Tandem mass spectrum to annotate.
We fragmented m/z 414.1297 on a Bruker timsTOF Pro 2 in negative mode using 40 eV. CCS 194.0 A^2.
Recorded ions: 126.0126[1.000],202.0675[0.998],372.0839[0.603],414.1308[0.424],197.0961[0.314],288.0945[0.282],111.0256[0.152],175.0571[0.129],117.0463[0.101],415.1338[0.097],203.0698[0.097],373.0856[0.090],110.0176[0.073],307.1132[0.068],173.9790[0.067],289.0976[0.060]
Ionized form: [M-H]-
Suggest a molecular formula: C21H22FN3O3S
Propose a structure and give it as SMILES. CC(C)Oc1ccc(F)cc1S(=O)(=O)Nc1cc(C2CC2)nn1-c1ccccc1
